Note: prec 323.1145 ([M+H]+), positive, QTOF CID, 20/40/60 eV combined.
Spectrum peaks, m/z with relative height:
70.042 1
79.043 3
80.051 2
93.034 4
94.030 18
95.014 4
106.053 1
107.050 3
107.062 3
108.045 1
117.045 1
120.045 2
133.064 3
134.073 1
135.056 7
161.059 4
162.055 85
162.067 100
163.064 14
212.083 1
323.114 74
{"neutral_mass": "322.1066", "formula": "C17H14N4O3", "rdbe": "13", "smiles": "Cc1oc(-c2ccco2)nc1COc1cccc(-n2cncn2)c1"}
